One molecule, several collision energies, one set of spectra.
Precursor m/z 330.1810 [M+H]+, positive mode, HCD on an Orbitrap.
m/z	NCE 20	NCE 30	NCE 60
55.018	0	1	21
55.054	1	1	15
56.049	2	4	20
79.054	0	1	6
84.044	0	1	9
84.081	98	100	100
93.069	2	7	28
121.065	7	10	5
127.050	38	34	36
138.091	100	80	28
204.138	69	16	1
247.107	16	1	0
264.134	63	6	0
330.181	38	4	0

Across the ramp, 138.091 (C8H12NO+) is the base peak at the low end and 84.081 (C5H10N+) at the high end.
Question: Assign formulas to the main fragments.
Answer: 264.134 C13H18N3O3+, 247.107 C13H15N2O3+, 204.138 C13H18NO+, 138.091 C8H12NO+, 127.050 C5H7N2O2+, 121.065 C8H9O+, 93.069 C7H9+, 84.081 C5H10N+
Question: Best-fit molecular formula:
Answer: C18H23N3O3
Question: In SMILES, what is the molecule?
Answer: c1nc(OC2CCN(C(=O)C3CC4C=CC3C4)CC2)ncc1OC
